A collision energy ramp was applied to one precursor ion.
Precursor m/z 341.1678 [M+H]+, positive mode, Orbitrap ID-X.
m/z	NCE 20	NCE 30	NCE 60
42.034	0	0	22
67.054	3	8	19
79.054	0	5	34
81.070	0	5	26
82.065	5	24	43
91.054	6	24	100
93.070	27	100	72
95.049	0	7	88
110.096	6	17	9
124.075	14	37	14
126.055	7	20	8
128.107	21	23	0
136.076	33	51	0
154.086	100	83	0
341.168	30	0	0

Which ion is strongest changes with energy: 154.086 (C8H12NO2+) at the low end, 91.054 (C7H7+) at the high end.
FRAGMENTS	154.086 C8H12NO2+, 136.076 C8H10NO+, 128.107 C7H14NO+, 126.055 C6H8NO2+, 124.075 C7H10NO+, 110.096 C7H12N+, 95.049 C6H7O+, 93.070 C7H9+
FORMULA	C17H22F2N2O3
SMILES	CC(COc1ccc(F)cc1F)NC(=O)N1CCC2(CCO2)CC1
